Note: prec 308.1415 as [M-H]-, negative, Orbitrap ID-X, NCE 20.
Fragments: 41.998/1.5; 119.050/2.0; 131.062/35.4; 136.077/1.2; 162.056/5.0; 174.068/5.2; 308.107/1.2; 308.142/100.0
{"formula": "C18H19N3O2", "smiles": "COc1cccc(CCNC(=O)Nc2c[nH]c3ccccc23)c1"}
